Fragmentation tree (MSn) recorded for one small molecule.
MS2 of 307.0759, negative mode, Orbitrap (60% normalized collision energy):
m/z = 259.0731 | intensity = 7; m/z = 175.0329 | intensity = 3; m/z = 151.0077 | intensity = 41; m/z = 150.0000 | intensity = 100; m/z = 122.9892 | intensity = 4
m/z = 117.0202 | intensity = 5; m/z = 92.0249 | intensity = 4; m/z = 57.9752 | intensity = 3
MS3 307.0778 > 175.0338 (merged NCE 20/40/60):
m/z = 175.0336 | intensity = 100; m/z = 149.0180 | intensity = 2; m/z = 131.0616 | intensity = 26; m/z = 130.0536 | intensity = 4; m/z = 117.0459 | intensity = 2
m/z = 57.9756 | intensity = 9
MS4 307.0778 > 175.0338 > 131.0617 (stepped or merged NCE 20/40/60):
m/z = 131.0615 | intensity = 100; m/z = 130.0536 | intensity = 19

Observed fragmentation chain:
C15H11N6S- -(C6H4N4)-> C9H7N2S- -(CS)-> C8H7N2-
1. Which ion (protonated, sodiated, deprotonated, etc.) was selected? [M-H]-
2. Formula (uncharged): C15H12N6S
3. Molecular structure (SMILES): Cc1nc2ccccc2nc1CSc1ncnc2nc[nH]c12
4. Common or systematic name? 2-methyl-3-[(9H-purin-6-ylsulfanyl)methyl]quinoxaline
